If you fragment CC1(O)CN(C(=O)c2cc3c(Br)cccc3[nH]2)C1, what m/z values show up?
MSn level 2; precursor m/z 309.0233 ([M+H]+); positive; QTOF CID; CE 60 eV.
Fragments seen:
strong (>30%): 166.950
medium (5-30%): 193.958 115.043 221.956 129.071
